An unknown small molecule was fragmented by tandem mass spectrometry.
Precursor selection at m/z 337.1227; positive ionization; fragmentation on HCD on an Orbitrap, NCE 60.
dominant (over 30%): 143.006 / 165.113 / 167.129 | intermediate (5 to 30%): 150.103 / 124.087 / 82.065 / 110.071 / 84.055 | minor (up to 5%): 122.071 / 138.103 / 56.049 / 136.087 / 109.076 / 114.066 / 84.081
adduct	[M+H]+
formula	C16H18ClFN4O
groups	amide; benzene ring; piperidine; aryl fluoride; aryl chloride
smiles	N1(C(=O)Cc2c(F)cccc2Cl)CCC(c2n[nH]c(C)n2)CC1
name	2-(2-CHLORO-6-FLUOROPHENYL)-1-[4-(5-METHYL-4H-1,2,4-TRIAZOL-3-YL)PIPERIDIN-1-YL]ETHAN-1-ONE
